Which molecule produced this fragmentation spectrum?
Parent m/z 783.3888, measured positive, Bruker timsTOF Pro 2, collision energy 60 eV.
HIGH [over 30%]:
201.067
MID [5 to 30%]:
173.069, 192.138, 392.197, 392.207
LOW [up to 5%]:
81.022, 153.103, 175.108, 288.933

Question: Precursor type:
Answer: [2M+H]+
Question: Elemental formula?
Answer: C23H25N3O3
Question: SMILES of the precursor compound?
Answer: CCOc1ccc(C2CCCN2C(=O)CCc2nc3ccccc3c(=O)[nH]2)cc1
